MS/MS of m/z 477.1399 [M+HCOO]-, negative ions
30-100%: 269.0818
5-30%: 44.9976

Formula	C22H24O9
Fragments	269.0818 C16H13O4-; 44.9976 CHO2-
Rdbe	11
Smiles	COc1cc(OC2OC(CO)C(O)C(O)C2O)cc2c1C(=O)CC(c1ccccc1)O2
Name	5-MethoxyPinocembroside
Instrument	Orbitrap ID-X
Collision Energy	NCE 20
